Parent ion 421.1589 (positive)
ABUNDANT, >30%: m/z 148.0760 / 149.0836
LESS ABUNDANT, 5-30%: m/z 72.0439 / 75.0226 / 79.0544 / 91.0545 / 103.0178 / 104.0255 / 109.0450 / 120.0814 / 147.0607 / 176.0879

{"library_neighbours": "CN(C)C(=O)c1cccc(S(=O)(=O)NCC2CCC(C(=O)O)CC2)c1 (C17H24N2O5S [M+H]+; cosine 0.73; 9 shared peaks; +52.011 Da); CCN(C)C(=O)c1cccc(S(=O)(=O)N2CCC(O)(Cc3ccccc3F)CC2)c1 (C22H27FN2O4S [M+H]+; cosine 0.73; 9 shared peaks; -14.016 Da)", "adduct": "[M+H]+", "formula": "C21H25FN2O4S", "fragments": "176.0879 C11H11FN+; 149.0836 C9H11NO+; 148.0760 C9H10NO+; 109.0450 C7H6F+; 103.0178 C7H3O+", "diagnostic_ions": "109.0450 = fluorobenzyl; 91.0545 = benzyl/tropylium", "smiles": "CN(C)C(=O)c1cccc(S(=O)(=O)N2CCC(O)(Cc3cccc(F)c3)CC2)c1", "name": "3-({4-[(3-fluorophenyl)methyl]-4-hydroxypiperidin-1-yl}sulfonyl)-N,N-dimethylbenzamide", "instrument": "Bruker timsTOF Pro 2", "collision_energy": "60 eV", "ccs": "192.9"}
